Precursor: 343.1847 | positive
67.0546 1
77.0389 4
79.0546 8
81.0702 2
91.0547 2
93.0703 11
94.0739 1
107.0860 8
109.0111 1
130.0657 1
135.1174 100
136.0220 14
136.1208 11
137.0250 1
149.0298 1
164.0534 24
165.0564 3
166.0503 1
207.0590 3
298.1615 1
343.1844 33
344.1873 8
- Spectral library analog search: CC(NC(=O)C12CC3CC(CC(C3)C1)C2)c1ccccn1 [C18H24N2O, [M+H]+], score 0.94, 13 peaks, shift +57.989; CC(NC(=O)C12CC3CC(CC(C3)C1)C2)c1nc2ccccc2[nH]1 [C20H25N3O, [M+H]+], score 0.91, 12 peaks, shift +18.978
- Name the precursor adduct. [M+H]+
- So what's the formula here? C20H26N2OS
- Annotate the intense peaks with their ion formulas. 164.0534 C9H10NS+; 136.0220 C7H6NS+; 135.1174 C10H15+; 107.0860 C8H11+; 93.0703 C7H9+
- Propose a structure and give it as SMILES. O=C(CN1CCSc2ccccc21)NC12CC3CC(CC(C3)C1)C2
- Instrument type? Bruker timsTOF Pro 2
- Which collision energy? 20/40/60 eV combined
- CCS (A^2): 189.3
